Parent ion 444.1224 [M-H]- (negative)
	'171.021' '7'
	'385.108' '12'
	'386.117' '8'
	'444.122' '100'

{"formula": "C23H24ClNO6", "precursor_ion": "C23H23ClNO6-", "fragments": "386.117 C21H21ClNO4-, 385.108 C21H20ClNO4-, 171.021 C8H8ClO2-", "smiles": "CCOc1cc(C2C3=C(CCCC3=O)NC3=C2C(=O)CCC3)cc(Cl)c1OCC(=O)O", "instrument": "Orbitrap ID-X", "collision_energy": "20% (normalized)"}
